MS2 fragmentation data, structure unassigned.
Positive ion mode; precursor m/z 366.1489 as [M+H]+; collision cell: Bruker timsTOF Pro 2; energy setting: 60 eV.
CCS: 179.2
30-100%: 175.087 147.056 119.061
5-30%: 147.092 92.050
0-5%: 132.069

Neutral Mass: 365.1409
Precursor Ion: C17H24N3O4S+
Formula: C17H23N3O4S
Smiles: c12ccccc1n(CC(=O)N1CCCC(S(C)(=O)=O)C1)c(=O)n2CC
